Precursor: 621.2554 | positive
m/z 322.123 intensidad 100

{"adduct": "[2M+Na]+", "formula": "C15H19F2NO3", "instrument": "Bruker timsTOF Pro 2", "collision_energy": "40 eV", "ccs": "228.3"}
